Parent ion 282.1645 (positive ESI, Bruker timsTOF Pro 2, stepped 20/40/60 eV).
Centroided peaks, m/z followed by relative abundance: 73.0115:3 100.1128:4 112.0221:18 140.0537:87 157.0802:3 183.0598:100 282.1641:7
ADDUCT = [M+H]+
FORMULA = C14H23N3OS
SMILES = Cc1csc(CCCNC(=O)NC2CCCC2C)n1
